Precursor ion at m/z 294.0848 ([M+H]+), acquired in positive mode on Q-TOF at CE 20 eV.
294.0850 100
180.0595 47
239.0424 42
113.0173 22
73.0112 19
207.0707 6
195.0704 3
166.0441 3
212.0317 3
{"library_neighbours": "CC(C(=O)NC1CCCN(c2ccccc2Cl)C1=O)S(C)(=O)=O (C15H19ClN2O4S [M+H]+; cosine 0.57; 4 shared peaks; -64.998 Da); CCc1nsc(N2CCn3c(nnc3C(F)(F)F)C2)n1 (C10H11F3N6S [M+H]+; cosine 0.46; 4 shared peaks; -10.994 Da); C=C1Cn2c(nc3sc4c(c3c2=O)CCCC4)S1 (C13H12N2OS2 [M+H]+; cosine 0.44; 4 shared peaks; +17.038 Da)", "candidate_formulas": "C10H16ClN3O5 (-1.1 ppm), C8H12FN5O6 (+1.2 ppm), C12H15N5S2 (+2.2 ppm), C8H15N5O5S (-6.4 ppm); 44 CHNOPSFCl formulas within 10 ppm", "formula": "C12H15N5S2", "fragments": "180.0595 C8H10N3S+, 166.0441 C7H8N3S+, 113.0173 C4H5N2S+", "smiles": "C=CCn1c(Sc2nc(CC)ns2)nnc1C1CC1", "name": "5-{[5-cyclopropyl-4-(prop-2-en-1-yl)-4H-1,2,4-triazol-3-yl]sulfanyl}-3-ethyl-1,2,4-thiadiazole"}
